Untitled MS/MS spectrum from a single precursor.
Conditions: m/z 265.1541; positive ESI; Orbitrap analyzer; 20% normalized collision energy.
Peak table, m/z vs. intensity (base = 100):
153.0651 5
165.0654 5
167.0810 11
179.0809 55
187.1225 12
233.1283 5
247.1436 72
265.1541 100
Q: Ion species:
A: [M+H]+
Q: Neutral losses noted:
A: H2O (water) to 247.1436; CH4O (methanol) to 233.1283
Q: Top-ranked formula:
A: C14H20N2O3
Q: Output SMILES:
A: COC(=O)c1cccc(N(C)CC2CCCC2O)n1
